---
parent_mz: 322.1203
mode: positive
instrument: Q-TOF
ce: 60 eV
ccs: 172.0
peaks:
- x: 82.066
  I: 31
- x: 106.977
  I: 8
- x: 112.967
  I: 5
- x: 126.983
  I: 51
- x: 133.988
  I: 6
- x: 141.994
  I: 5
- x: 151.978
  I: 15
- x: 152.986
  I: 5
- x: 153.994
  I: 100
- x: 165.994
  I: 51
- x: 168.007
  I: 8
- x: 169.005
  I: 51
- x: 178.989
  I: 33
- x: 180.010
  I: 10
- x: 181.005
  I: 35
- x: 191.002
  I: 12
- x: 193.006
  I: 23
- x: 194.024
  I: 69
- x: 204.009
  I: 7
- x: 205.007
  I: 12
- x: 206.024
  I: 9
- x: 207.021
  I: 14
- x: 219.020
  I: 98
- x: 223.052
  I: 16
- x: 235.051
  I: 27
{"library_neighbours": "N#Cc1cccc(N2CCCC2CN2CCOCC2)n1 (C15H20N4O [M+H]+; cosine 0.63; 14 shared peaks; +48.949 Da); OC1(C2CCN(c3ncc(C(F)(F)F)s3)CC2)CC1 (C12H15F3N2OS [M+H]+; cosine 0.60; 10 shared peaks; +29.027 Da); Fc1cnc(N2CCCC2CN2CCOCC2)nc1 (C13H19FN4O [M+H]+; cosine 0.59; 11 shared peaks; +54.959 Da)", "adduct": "[M+H]+", "formula": "C13H18F3N3OS", "fragments": "235.051 C9H10F3N2S+, 219.020 C8H6F3N2S+, 181.005 C5H4F3N2S+, 178.989 C5H2F3N2S+, 169.005 C4H4F3N2S+, 165.994 C5H3F3NS+, 153.994 C4H3F3NS+, 82.066 C5H8N+", "smiles": "CC(C)N1C(=O)CN(c2ncc(C(F)(F)F)s2)CC1(C)C"}
